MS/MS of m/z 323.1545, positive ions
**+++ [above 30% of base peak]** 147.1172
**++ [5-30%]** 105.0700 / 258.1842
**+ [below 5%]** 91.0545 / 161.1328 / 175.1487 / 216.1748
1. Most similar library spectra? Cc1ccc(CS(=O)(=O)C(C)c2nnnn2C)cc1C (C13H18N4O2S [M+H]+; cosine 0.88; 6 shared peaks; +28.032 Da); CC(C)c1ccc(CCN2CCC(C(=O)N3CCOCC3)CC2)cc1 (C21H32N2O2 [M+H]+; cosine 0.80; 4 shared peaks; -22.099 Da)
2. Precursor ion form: [M+H]+
3. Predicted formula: C15H22N4O2S
4. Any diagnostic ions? 91.0545 = benzyl/tropylium
5. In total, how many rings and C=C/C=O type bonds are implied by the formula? 7
6. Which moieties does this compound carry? sulfone; benzene ring
7. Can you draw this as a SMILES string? CC(C)Cc1ccc(CS(=O)(=O)C(C)c2nnnn2C)cc1
8. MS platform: Bruker timsTOF Pro 2
9. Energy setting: 20 eV
10. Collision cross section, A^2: 172.0
